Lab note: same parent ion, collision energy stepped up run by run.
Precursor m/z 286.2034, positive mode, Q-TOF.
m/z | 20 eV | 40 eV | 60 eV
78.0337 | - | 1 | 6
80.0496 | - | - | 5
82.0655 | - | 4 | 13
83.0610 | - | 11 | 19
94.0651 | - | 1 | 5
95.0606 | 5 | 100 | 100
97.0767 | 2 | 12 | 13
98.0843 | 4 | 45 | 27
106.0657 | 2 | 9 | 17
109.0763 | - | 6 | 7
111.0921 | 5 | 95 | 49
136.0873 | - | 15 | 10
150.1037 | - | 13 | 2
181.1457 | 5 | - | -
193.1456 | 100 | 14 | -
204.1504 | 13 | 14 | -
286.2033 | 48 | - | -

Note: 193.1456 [C10H17N4+] is the top peak at low CE, replaced by 95.0606 [C5H7N2+] once the energy is high.
{"adduct": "[M+H]+", "fragments": "204.1504 C12H18N3+, 193.1456 C10H17N4+, 150.1037 C8H12N3+, 136.0873 C7H10N3+, 111.0921 C6H11N2+, 106.0657 C7H8N+, 98.0843 C5H10N2+, 97.0767 C5H9N2+", "formula": "C16H23N5", "smiles": "Cn1ccnc1CN1CCN(CCc2ccccn2)CC1"}
